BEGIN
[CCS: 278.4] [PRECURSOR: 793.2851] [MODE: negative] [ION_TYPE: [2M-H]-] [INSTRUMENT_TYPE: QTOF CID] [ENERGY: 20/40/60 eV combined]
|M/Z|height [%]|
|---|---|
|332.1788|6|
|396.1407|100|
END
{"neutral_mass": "397.1472", "formula": "C18H24FN3O4S"}
